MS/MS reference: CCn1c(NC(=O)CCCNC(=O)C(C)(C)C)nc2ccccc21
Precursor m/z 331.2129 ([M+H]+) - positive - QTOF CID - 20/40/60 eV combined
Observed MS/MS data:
• 86.060; 0.25 "C4H8NO+"
• 92.050; 0.02 "C6H6N+"
• 133.064; 0.08
• 134.072; 0.26 "C7H8N3+"
• 160.051; 0.05 "C8H6N3O+"
• 162.103; 0.92 "C9H12N3+"
• 170.118; 0.02 "C9H16NO2+"
• 188.083; 0.07 "C10H10N3O+"
• 229.145; 0.06 "C13H17N4+"
• 230.129; 0.13 "C13H16N3O+"
• 331.214; 1.00 "C18H27N4O2+"
CCS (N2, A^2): 181.6
